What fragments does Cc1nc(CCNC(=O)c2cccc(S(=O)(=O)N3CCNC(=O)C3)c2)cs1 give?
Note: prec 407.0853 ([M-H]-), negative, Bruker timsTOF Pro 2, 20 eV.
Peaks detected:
184.007 7 C7H6NO3S-
282.054 6 C11H12N3O4S-
309.038 100 C13H13N2O3S2-
311.033 5
407.086 37 C17H19N4O4S2-
CCS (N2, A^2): 186.8
